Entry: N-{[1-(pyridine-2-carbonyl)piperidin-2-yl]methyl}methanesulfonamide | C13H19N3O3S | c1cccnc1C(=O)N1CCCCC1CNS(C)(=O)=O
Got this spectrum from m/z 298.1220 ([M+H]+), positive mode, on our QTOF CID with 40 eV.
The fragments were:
78.034 100 C5H4N+
203.118 50 C12H15N2O+
202.134 47 C12H16N3+
106.029 40 C6H4NO+
200.119 25 C12H14N3+
201.126 19 C12H15N3+
158.072 16 C9H8N3+
82.065 13 C5H8N+
Collision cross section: 160.8
